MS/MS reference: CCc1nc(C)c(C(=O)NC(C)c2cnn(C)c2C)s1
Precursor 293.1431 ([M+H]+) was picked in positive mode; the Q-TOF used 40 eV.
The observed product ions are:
+++ >30%: 123.092 [C7H11N2+]. ++ 5-30%: 126.038 [C6H8NS+]; 128.053 [C6H10NS+]; 154.033 [C7H8NOS+]; 171.059 [C7H11N2OS+]. + <5%: 82.066; 97.076 [C5H9N2+]; 113.030 [C5H7NS+].
CCS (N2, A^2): 177.3
